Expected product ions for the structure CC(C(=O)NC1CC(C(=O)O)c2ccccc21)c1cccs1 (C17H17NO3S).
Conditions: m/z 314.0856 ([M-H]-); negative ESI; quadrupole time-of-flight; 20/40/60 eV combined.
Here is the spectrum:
strong (>30%)	111.028 [C6H7S-], 270.096 [C16H16NOS-]
medium (5-30%)	96.004 [C5H4S-], 115.055 [C9H7-], 154.033 [C7H8NOS-], 314.086 [C17H16NO3S-]
